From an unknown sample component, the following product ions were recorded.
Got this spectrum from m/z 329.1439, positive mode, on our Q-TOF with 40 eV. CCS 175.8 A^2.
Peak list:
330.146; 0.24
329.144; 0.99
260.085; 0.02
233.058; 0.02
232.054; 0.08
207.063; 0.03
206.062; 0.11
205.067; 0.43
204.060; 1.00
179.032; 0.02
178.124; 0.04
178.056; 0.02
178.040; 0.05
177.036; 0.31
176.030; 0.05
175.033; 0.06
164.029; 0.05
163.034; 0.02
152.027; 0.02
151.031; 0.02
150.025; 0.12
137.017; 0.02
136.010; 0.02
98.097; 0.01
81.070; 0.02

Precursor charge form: [M+H]+. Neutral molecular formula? C17H20N4OS. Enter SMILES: N1(C(=O)C2CCCN2c2ncnc3sccc23)CC2CCC1C2.
